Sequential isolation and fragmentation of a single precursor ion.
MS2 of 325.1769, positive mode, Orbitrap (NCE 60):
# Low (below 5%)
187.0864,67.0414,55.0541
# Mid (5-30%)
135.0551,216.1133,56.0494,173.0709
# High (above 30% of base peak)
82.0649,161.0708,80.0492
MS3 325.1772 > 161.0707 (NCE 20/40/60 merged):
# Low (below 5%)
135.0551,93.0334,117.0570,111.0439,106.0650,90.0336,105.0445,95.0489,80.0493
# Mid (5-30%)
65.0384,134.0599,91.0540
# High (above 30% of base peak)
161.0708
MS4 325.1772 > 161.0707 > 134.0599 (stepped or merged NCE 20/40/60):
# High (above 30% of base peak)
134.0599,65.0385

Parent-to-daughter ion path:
C17H21N6O+ -(C8H12N4)-> C9H9N2O+ -(CHN)-> C8H8NO+
adduct: [M+H]+
formula: C17H20N6O
name: 2-[4-({5H,6H,7H-pyrrolo[2,1-c][1,2,4]triazol-3-yl}methyl)piperazin-1-yl]-1,3-benzoxazole
smiles: c1ccc2oc(N3CCN(Cc4nnc5n4CCC5)CC3)nc2c1
